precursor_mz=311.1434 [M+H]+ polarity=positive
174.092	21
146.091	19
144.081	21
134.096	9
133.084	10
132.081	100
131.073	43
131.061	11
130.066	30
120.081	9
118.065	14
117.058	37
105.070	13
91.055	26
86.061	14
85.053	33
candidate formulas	C15H22N2O3S (+3.3 ppm), C7H18F4N6O3 (-4.9 ppm), C14H25Cl2FN2 (-5.7 ppm), C10H23ClN6OS (+6.0 ppm); 37 CHNOPSFCl formulas within 10 ppm
formula	C15H22N2O3S
fragments	132.081 C9H10N+; 131.073 C9H9N+; 117.058 C8H7N+
smiles	CC(C)S(=O)(=O)CC(=O)N1CCN(C)c2ccccc2C1
instrument	Bruker timsTOF Pro 2
collision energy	60 eV
ccs	166.4
